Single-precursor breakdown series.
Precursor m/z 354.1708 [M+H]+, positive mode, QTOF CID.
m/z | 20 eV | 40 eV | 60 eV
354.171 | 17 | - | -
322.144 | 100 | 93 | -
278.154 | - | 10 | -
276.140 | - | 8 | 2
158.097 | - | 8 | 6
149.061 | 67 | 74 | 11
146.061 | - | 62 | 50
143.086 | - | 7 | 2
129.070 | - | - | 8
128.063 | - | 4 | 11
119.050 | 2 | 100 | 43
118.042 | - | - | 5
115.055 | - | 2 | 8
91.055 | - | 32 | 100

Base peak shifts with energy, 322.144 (C20H20NO3+) first, then 91.055 (C7H7+) at the top of the ramp.
What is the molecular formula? C21H23NO4. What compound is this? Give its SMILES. COCc1ccccc1C(=O)N1CCC(C(=O)O)(c2ccccc2)CC1. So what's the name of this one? 1-[2-(methoxymethyl)benzoyl]-4-phenylpiperidine-4-carboxylic acid.
